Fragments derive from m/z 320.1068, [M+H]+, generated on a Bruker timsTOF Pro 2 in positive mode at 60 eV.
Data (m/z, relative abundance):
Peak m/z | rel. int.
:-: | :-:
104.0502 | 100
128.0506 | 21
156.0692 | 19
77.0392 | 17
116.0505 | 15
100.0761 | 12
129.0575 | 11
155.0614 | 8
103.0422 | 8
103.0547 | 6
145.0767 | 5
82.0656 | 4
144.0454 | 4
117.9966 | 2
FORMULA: C15H17N3O3S
SMILES: O=S(=O)(c1cnc(-c2ccccc2)nc1)N1CCCC1CO
NAME: [(2S)-1-[(2-phenylpyrimidin-5-yl)sulfonyl]pyrrolidin-2-yl]methanol
